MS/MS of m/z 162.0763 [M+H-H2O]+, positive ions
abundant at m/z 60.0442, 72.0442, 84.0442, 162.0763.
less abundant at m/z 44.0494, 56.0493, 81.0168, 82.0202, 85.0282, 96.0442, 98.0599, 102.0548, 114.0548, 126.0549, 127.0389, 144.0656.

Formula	C6H13NO5
Precursor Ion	C6H12NO4+
Fragments	144.0656 C6H10NO3+, 126.0549 C6H8NO2+, 98.0599 C5H8NO+, 85.0282 C4H5O2+, 84.0442 C4H6NO+, 72.0442 C3H6NO+, 60.0442 C2H6NO+, 44.0494 C2H6N+
Neutral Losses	H2O (water) to 144.0656, H4O2 (two waters) to 126.0549
Class	Organic oxygen compounds > Organooxygen compounds > Carbohydrates and carbohydrate conjugates
Np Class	Carbohydrates > Aminosugars and aminoglycosides
Smiles	NC1C(O)OC(CO)C(O)C1O
Name	2-Amino-2-Deoxy-D-Glucopyranose
Reported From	Escherichia coli
Instrument	Orbitrap ID-X
Collision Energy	NCE 15%
